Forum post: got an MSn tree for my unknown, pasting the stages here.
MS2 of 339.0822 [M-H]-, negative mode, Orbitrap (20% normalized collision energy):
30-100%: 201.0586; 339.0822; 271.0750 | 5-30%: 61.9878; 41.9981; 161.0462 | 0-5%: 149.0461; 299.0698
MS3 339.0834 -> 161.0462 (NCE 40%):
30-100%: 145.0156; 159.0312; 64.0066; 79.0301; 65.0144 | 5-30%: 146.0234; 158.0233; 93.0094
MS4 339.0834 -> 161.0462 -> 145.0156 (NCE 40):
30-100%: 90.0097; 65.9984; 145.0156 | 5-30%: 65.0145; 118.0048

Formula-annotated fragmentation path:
C15H14ClF2N4O- -(C8H9ClF2)-> C7H5N4O- -(CH4)-> C6HN4O-
Molecular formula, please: C15H15ClF2N4O
Structure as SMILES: Cn1ncc(NC(=O)N2CC(c3ccc(Cl)cc3)C2)c1C(F)F
Proper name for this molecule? 3-(4-chlorophenyl)-N-[5-(difluoromethyl)-1-methyl-1H-pyrazol-4-yl]azetidine-1-carboxamide
